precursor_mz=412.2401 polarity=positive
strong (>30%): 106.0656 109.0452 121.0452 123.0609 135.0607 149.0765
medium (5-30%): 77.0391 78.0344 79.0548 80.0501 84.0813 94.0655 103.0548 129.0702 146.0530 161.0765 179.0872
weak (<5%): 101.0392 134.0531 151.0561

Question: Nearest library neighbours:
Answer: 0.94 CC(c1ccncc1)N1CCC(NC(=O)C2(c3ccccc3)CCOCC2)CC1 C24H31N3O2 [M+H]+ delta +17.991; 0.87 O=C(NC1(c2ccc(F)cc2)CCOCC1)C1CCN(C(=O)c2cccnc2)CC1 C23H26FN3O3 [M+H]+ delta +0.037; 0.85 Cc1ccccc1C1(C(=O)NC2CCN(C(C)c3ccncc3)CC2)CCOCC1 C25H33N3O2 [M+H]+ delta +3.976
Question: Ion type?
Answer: [M+H]+
Question: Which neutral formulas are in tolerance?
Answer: C15H32F2N7O2P (+1.2 ppm), C24H30FN3O2 (+1.5 ppm), C14H31F2N9OS (-2.9 ppm), C24H33N3OS (-3.9 ppm), C22H38NO2PS (-7.9 ppm); 57 CHNOPSFCl formulas within 10 ppm
Question: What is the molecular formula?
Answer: C24H30FN3O2
Question: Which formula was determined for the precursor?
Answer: C24H31FN3O2+
Question: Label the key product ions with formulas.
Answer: 161.0765 C11H10F+; 149.0765 C10H10F+; 146.0530 C10H7F+; 135.0607 C9H8F+; 123.0609 C8H8F+; 121.0452 C8H6F+; 109.0452 C7H6F+; 106.0656 C7H8N+
Question: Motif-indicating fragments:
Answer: 109.0452 = fluorobenzyl; 77.0391 = phenyl
Question: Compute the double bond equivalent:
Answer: 11
Question: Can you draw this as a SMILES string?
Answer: n1ccc(C(C)N2CCC(NC(=O)C3(c4ccc(F)cc4)CCOCC3)CC2)cc1
Question: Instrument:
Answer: Bruker timsTOF Pro 2
Question: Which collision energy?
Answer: 60 eV
Question: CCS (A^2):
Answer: 200.5
